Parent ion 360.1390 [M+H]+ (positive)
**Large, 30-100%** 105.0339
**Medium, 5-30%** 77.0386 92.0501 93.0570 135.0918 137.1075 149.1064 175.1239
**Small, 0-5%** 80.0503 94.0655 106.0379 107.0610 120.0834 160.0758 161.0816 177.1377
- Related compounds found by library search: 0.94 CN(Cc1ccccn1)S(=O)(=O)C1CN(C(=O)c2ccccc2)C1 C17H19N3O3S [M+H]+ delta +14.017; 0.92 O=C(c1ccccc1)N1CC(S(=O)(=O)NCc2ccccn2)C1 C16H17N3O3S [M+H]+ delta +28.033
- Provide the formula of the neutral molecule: C18H21N3O3S
- Proposed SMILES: CCN(Cc1ccccn1)S(=O)(=O)C1CN(C(=O)c2ccccc2)C1
- Instrument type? Bruker timsTOF Pro 2
- Collision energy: 40 eV
- CCS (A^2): 177.1
